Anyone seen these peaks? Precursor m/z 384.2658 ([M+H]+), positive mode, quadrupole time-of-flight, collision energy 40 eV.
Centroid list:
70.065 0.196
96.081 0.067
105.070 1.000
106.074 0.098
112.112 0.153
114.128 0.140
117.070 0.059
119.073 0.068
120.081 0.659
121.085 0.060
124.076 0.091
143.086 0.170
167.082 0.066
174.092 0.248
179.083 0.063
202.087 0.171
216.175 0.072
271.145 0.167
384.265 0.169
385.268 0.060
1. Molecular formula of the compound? C23H33N3O2
2. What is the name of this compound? 1-cyclopropyl-N-({4-[(3,5-dimethylpiperidin-1-yl)methyl]phenyl}methyl)-5-oxopyrrolidine-3-carboxamide
3. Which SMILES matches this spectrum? O=C(NCc1ccc(CN2CC(C)CC(C)C2)cc1)C1CC(=O)N(C2CC2)C1
